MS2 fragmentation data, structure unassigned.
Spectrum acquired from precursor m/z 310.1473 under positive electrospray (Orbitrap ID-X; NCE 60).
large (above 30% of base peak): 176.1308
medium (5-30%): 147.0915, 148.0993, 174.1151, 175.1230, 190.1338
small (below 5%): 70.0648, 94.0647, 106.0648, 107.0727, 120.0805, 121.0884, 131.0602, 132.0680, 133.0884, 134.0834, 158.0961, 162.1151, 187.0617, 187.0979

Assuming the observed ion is [M+H]+, M is 310.1473 - 1.0073 = 309.1400 Da.
formula_candidates=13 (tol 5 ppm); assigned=C14H17F2N5O; error=-0.3 ppm; rdbe=8
Working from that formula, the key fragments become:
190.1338 C11H16N3+, loss of C3H2F2N2O
187.0617 C9H7N4O+, loss of C5H11F2N
175.1230 C11H15N2+, loss of C3H3F2N3O
147.0915 C9H11N2+, loss of C5H7F2N3O
131.0602 C8H7N2+, loss of C6H11F2N3O
106.0648 C7H8N+, loss of C7H10F2N4O
94.0647 C6H8N+, loss of C8H10F2N4O
70.0648 C4H8N+, loss of C10H10F2N4O; pyrrolinium (proline/pyrrolidine immonium)
Possible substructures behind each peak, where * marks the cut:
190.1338 *NCc1cc(C)nc(N2CCCC2)c1
187.0617 *c1cc(CNc2nnc(*)o2)cc(C)n1
175.1230 *Cc1cc(C)nc(N2CCCC2)c1
147.0915 *c1cc(*)nc(N2CCCC2)c1
Answer: C14H17F2N5O, Cc1cc(CNc2nnc(C(F)F)o2)cc(N2CCCC2)n1
